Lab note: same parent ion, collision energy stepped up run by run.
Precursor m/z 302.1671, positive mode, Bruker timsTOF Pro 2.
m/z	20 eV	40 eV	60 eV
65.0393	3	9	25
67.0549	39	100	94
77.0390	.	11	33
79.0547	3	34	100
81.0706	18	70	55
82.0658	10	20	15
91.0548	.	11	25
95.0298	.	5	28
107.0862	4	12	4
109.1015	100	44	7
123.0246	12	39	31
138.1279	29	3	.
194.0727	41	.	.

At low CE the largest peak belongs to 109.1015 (C8H13+); by high CE, 79.0547 (C6H7+) is largest.
Selected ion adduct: [M+H]+
Interpreted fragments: 194.0727 C9H9FN3O+, 138.1279 C9H16N+, 109.1015 C8H13+, 95.0298 C6H4F+, 82.0658 C5H8N+, 81.0706 C6H9+, 79.0547 C6H7+, 77.0390 C6H5+
Neutral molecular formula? C17H20FN3O
Compound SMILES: n1c(CNC(C)C2CC2C2CC2)noc1-c1ccccc1F
